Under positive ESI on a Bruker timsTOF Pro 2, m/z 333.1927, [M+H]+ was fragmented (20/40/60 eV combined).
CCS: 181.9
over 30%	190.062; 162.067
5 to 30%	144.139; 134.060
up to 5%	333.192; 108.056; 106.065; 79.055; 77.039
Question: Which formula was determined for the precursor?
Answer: C17H25N4O3+
Question: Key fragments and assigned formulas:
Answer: 190.062 C9H8N3O2+; 162.067 C8H8N3O+; 144.139 C8H18NO+; 134.060 C8H8NO+; 106.065 C7H8N+; 79.055 C6H7+
Question: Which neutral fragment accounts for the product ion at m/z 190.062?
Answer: C8H17NO
Question: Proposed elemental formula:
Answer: C17H24N4O3
Question: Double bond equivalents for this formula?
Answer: 8
Question: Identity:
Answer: 5-methyl-6-{2-[3-(2-methylpropyl)morpholin-4-yl]-2-oxoethyl}-4H,7H-pyrazolo[1,5-a]pyrimidin-7-one
Question: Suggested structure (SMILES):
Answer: C(C)(C)CC1COCCN1C(=O)Cc1c(C)[nH]c2ccnn2c1=O
